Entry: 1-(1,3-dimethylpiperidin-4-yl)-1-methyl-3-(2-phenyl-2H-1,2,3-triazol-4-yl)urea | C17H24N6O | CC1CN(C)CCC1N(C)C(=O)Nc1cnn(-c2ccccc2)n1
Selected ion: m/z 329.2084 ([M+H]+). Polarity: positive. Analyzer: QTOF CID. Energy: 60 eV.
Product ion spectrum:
S, > 30 %: m/z 69.070 / 112.112
M, 5–30 %: m/z 77.039 / 82.065 / 83.073 / 84.081 / 92.050 / 104.050 / 110.096 / 187.062
W, ≤ 5 %: m/z 70.066 / 96.081 / 97.088 / 117.058 / 131.061
Ion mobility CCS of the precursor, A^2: 187.5
